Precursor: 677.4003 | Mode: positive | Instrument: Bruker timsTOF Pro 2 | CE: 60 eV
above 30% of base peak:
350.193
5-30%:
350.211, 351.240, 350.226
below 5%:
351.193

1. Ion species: [2M+Na]+
2. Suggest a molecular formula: C18H25N5O
